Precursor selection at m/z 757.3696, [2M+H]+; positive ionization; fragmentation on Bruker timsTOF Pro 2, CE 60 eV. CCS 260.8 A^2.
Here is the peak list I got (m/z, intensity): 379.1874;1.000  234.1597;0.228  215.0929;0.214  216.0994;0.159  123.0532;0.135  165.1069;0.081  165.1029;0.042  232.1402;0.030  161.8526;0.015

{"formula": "C20H22N6O2", "fragments": "379.1874 C20H23N6O2+; 234.1597 C13H20N3O+; 215.0929 C11H11N4O+; 165.1029 C9H13N2O+", "smiles": "O=C(c1ccc2nncn2c1)N1CCC(Oc2cccnc2N2CCCC2)C1"}
